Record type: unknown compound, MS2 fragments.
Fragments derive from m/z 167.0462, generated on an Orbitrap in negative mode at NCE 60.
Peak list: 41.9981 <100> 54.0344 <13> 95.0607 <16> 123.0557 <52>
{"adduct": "[M-H]-", "neutral_mass": "168.0535", "precursor_ion": "C7H7N2O3-", "fragments": "123.0557 C6H7N2O-; 41.9981 CNO-", "neutral_losses": "CO2 (carbon dioxide) to 123.0557", "diagnostic_ions": "41.9981 = cyanate", "formula": "C7H8N2O3", "rdbe": "5", "groups": "carboxylic acid", "smiles": "Cc1nc(C(=O)O)c(=O)[nH]c1C"}
